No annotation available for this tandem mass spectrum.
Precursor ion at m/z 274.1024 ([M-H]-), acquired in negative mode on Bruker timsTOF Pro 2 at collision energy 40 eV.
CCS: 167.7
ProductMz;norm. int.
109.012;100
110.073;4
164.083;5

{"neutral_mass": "275.1092", "precursor_ion": "C14H16N3OS-", "fragments": "164.083 C8H10N3O-, 110.073 C5H8N3-, 109.012 C6H5S-", "formula": "C14H17N3OS", "rdbe": "8", "groups": "amide; thioether; benzene ring; pyrazole", "smiles": "Cc1cc(NC(=O)C(C)Sc2ccccc2)n(C)n1"}
